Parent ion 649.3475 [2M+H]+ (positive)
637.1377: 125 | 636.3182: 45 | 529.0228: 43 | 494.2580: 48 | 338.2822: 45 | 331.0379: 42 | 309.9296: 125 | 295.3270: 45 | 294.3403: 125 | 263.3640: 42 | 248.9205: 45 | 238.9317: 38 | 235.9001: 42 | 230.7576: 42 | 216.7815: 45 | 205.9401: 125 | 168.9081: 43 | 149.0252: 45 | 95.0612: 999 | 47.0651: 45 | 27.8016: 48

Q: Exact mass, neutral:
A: 324.1699
Q: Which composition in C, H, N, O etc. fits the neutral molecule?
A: C17H20N6O
Q: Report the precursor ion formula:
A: C34H41N12O2+
Q: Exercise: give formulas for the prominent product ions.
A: 149.0252 C11H3N+, 95.0612 C5H7N2+
Q: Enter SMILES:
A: Cn1nncc1CNC1CCOC1c1ccnn1-c1ccccc1
Q: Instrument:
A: Bruker timsTOF Pro 2
Q: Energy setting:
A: 60 eV
Q: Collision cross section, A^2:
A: 265.6
